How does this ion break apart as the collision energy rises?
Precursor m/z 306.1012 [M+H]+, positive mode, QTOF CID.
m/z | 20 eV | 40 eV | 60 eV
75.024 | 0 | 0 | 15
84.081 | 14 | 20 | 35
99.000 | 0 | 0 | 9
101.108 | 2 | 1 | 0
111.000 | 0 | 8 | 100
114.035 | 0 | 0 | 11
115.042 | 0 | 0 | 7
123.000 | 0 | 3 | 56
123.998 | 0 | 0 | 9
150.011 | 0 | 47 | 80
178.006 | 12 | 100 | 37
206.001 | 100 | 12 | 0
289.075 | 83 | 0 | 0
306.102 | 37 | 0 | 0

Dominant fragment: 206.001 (C10H5ClNO2+) at low energy, 111.000 (C6H4Cl+) at high energy.
fragments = 289.075 C15H14ClN2O2+, 206.001 C10H5ClNO2+, 178.006 C9H5ClNO+, 150.011 C8H5ClN+, 114.035 C8H4N+, 111.000 C6H4Cl+, 84.081 C5H10N+, 75.024 C6H3+
formula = C15H16ClN3O2
smiles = c1onc(-c2ccc(Cl)cc2)c1C(=O)N1CCCC(N)C1
